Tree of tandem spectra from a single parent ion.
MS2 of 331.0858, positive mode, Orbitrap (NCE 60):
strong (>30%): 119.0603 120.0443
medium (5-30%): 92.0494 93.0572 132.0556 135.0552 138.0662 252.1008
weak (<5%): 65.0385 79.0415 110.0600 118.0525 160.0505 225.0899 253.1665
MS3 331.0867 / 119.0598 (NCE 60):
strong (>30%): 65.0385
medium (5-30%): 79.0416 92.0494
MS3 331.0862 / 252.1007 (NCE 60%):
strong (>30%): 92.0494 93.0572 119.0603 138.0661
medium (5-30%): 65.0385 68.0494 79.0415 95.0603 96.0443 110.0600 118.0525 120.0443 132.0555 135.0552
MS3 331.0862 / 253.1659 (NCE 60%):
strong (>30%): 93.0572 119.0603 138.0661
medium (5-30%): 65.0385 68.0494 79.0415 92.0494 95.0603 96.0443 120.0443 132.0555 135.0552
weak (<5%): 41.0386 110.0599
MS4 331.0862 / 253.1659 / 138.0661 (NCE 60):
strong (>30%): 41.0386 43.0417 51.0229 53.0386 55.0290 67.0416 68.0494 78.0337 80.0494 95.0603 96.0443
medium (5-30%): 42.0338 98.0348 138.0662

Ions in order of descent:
C15H15N4O3S+, minus C8H8N2O3S gives C7H7N2+
C15H15N4O3S+, minus CH3O2S gives C14H12N4O+
- PRECURSOR_TYPE: [M+H]+
- Identify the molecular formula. C15H14N4O3S
- Best-matching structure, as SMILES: CS(=O)(=O)Nc1ccc(-c2nc(Cc3cccnc3)no2)cc1
